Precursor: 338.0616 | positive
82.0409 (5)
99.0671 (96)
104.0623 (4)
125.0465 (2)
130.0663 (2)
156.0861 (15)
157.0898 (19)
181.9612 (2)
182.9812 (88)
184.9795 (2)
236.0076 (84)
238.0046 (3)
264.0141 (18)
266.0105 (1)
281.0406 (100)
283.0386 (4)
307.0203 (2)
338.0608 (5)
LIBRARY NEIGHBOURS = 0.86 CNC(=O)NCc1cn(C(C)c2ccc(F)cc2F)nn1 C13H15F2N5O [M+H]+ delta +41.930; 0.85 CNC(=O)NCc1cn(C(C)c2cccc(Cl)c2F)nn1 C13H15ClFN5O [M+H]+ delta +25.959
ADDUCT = [M+H]+
FORMULA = C13H16BrN5O
FRAGMENTS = 281.0406 C11H14BrN4+; 182.9812 C8H8Br+; 99.0671 C3H7N4+
GROUPS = urea; benzene ring; aryl bromide
SMILES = CNC(=O)NCc1cn(C(C)c2ccccc2Br)nn1
NAME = 1-({1-[(1S)-1-(2-bromophenyl)ethyl]-1H-1,2,3-triazol-4-yl}methyl)-3-methylurea
INSTRUMENT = Bruker timsTOF Pro 2
COLLISION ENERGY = 20 eV
CCS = 168.3
